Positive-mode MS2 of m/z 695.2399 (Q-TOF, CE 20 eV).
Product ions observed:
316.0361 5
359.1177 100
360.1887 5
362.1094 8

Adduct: [2M+Na]+
Formula: C15H20N4O3S
Precursor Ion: C30H40N8NaO6S2+
Rdbe: 8
